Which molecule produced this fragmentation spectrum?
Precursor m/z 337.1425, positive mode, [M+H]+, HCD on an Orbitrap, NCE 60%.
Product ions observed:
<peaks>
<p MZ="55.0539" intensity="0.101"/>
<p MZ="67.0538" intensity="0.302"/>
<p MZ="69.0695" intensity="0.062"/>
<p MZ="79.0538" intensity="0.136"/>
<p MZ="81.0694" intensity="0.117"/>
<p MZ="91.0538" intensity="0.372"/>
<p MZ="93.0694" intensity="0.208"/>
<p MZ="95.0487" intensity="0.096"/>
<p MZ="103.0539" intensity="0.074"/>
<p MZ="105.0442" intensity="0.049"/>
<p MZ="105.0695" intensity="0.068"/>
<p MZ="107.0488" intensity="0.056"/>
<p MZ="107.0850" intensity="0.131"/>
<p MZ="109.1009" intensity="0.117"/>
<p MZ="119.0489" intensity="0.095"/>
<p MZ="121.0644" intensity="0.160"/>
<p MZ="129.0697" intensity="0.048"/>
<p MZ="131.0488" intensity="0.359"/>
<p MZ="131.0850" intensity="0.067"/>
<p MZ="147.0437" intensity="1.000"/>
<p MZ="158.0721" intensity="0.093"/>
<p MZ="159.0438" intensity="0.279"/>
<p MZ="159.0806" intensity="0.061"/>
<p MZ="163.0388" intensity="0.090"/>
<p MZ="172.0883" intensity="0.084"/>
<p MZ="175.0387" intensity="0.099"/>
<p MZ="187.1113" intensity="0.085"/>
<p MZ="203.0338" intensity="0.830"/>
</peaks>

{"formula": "C21H20O4", "smiles": "C=C(C)C=CCC(C)=CCOc1c2ccoc2cc2oc(=O)ccc12", "name": "Anhydronotoptol"}
